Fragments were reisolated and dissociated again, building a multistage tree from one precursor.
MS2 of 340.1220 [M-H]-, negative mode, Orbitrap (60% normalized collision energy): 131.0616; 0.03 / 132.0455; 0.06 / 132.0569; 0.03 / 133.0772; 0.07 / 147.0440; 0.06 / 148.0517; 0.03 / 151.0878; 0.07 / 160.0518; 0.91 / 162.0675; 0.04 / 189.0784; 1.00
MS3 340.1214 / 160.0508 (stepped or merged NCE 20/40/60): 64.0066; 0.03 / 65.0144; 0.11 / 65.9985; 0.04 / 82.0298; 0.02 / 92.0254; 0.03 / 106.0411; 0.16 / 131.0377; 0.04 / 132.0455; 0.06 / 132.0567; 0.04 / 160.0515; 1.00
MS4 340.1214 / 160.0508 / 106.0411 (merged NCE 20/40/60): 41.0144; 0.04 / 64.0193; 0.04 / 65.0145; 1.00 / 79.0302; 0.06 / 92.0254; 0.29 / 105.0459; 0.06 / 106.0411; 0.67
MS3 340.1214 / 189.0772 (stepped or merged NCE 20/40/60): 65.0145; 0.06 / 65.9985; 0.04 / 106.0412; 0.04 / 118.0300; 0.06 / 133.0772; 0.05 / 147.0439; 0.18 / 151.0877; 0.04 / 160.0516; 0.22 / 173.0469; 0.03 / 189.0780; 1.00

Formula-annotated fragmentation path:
C17H15FN5O2-, minus C9H9FN2O gives C8H6N3O-, minus C3H2O gives C5H4N3-
C17H15FN5O2-, minus C8H6FNO gives C9H9N4O-
- what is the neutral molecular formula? C17H16FN5O2
- Resolved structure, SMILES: C1CN(C(=O)NCc2ccc(F)cc2)Cc2c1nc1cc[nH]n1c2=O
